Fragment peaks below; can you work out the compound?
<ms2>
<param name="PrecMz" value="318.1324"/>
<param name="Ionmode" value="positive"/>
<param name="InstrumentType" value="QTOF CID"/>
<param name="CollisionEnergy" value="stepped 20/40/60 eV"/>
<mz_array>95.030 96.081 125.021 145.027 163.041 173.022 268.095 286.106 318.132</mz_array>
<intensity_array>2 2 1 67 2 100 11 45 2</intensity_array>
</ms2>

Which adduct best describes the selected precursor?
[M+H]+
Monoisotopic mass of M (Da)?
317.1239
Assign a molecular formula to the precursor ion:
C15H19F3NO3+
Formula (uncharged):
C15H18F3NO3
What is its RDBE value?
6
Anyone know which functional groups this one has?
amide, alcohol, methoxy, benzene ring, piperidine, trifluoromethyl
Elucidated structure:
C1CC(CO)(OC)CCN1C(=O)c1cccc(C(F)(F)F)c1
